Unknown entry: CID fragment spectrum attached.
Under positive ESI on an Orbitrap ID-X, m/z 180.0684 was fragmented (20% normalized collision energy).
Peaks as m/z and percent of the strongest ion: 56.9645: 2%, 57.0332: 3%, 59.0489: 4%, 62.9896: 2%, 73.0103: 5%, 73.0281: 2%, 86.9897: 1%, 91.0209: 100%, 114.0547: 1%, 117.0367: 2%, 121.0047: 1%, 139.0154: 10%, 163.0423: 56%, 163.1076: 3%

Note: [M+H]+ assumed; M = 180.0684 - 1.0073 = 179.0611 Da.
Even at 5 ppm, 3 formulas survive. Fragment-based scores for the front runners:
C7H6FN5 +2.2 ppm, 0%
C6H13NO3S -2.7 ppm, 91%
C4H7F2N5O -4.1 ppm, 33%
C6H13NO3S explains m/z 91.0209 as C3H7OS+, a fragment for which C4H7F2N5O has no subformula.
Highest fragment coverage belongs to C6H13NO3S, which deviates by -2.7 ppm and has RDBE 1.
Fragment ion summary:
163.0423 C6H11O3S+, loss of ammonia (H3N)
91.0209 C3H7OS+, loss of C3H7NO2
73.0103 C3H5S+, loss of C3H9NO3
59.0489 C3H7O+, loss of C3H7NO2S
Output: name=Fudosteine; formula=C6H13NO3S; smiles=NC(CSCCCO)C(=O)O
